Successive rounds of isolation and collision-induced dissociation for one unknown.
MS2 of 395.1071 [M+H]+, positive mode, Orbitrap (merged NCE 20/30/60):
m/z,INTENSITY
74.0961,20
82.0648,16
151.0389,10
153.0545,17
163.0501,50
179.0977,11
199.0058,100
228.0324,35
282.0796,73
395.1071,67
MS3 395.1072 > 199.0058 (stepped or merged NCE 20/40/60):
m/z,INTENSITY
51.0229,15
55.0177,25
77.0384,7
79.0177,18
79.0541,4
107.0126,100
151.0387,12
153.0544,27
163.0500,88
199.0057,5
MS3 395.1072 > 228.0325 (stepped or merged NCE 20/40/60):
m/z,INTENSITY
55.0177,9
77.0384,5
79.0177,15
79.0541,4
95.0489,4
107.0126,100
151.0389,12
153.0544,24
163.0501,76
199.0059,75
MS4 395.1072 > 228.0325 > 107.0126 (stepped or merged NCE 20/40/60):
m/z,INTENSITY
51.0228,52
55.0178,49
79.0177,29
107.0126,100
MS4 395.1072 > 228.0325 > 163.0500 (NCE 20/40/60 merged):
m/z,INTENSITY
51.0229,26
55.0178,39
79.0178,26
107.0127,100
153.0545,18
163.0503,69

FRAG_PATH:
C18H20FN2O5S+ -(C10H13FN2O)-> C8H7O4S+
C18H20FN2O5S+ -(C9H10FNO)-> C9H10NO4S+ -(C3H7NO2S)-> C6H3O2+
- Composition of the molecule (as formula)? C18H19FN2O5S
- Connectivity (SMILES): O=S(=O)(c1ccc2c(c1)OCCO2)N1CCC(COc2ccc(F)cn2)C1
